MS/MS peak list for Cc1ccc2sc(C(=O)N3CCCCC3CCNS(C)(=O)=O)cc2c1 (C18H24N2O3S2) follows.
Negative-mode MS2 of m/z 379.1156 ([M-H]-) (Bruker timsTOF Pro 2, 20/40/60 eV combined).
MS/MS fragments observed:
strong (>30%): 147.028 379.116
medium (5-30%): 93.997 231.081
weak (<5%): 78.986 203.086
CCS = 190.5
